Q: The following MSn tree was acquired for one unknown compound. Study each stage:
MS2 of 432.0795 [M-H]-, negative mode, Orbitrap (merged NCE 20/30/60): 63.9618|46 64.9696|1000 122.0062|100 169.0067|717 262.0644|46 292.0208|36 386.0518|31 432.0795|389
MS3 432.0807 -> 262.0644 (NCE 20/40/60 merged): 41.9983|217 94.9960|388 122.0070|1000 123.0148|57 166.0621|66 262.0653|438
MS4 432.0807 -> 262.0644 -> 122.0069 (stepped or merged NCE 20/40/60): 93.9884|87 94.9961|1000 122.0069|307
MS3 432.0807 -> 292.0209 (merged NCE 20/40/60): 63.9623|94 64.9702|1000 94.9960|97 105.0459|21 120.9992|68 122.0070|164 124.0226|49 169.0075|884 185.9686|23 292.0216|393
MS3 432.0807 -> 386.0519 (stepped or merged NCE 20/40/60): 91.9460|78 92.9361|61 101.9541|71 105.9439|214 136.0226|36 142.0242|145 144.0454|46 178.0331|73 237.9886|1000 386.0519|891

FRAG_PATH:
C18H18N5O4S2- -(C6H8N2O2)-> C12H10N3O2S2-
C18H18N5O4S2- -(CH4NO)-> C17H14N4O3S2-
Proposed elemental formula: C18H19N5O4S2. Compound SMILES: c1(S(=O)(=O)NCc2cccnc2)cc(-c2nnc(C(=O)N3CCCC3)o2)sc1C. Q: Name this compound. 2-METHYL-N-[(PYRIDIN-3-YL)METHYL]-5-[5-(PYRROLIDINE-1-CARBONYL)-1,3,4-OXADIAZOL-2-YL]THIOPHENE-3-SULFONAMIDE.
